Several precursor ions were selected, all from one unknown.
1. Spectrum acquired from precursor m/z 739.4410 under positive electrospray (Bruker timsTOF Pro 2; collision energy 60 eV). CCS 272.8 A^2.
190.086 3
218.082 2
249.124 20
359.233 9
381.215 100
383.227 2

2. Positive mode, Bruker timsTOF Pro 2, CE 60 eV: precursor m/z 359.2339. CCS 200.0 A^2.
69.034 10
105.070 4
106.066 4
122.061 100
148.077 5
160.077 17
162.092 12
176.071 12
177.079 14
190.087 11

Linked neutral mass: 358.2259 from 739.4410 as [2M+Na]+; 358.2266 from 359.2339 as [M+H]+
{"formula": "C21H30N2O3", "fragments": "from the [2M+Na]+ precursor, 381.215 C21H30N2NaO3+, 249.124 C13H17N2O3+", "smiles": "CN(C(=O)COc1ccc(N2CCCC2=O)cc1)C1CCCCCCC1", "name": "N-cyclooctyl-N-methyl-2-[4-(2-oxopyrrolidin-1-yl)phenoxy]acetamide"}
